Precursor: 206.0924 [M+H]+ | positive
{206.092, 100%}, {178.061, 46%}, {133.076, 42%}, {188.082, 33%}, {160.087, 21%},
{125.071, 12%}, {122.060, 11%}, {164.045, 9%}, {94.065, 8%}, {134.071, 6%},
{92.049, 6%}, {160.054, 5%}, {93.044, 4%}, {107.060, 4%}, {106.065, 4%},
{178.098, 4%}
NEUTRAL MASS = 205.0851
FORMULA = C10H11N3O2
RDBE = 7
SMILES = Cc1cc(C)n2nc(C)c(C(=O)O)c2n1
INSTRUMENT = Orbitrap ID-X
COLLISION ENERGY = NCE 45
